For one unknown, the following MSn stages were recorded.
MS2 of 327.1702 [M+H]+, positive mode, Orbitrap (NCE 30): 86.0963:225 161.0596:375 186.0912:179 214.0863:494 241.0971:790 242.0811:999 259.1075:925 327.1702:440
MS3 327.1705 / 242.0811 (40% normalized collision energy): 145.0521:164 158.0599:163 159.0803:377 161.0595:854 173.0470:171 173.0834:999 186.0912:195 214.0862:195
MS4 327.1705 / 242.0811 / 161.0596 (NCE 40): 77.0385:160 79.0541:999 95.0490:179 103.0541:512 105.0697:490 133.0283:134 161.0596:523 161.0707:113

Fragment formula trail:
C19H23N2O3+, minus C5H11N gives C14H12NO3+
Question: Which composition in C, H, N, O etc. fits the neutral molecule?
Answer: C19H22N2O3
Question: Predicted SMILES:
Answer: CC1Cc2cc(-c3cc(CC(=O)NC4CCCC4)no3)ccc2O1
